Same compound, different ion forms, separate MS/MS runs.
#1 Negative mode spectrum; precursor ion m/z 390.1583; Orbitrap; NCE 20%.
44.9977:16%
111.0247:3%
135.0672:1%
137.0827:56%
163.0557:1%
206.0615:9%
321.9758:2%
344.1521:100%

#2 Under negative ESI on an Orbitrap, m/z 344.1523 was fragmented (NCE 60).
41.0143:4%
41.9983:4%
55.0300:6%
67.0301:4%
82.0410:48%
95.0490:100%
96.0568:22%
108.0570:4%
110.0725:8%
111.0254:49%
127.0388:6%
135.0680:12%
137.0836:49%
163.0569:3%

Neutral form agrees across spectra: 345.1601 from 390.1583 as [M+HCOO]-; 345.1596 from 344.1523 as [M-H]-.
{"formula": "C17H20FN5O2", "fragments": "from the [M+HCOO]- precursor, 344.1521 C17H19FN5O2-; 137.0827 C6H9N4-; 111.0247 C6H4FO-", "smiles": "Cc1nc2n(n1)CCN(C(=O)NC1CCCOc3cc(F)ccc31)C2"}
